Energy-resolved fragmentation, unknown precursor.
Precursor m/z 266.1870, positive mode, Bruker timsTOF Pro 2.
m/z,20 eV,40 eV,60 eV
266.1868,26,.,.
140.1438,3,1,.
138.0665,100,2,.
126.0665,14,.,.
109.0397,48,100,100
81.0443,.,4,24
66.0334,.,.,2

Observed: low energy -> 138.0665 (C6H8N3O+) base peak; high energy -> 109.0397 (C5H5N2O+) base peak.
Precursor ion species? [M+H]+. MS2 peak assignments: 138.0665 C6H8N3O+; 126.0665 C5H8N3O+; 109.0397 C5H5N2O+; 81.0443 C4H5N2+. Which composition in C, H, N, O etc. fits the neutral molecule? C14H23N3O2. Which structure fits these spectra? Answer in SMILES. Cc1nc(C(=O)NCC2CCOC2C(C)(C)C)c[nH]1.
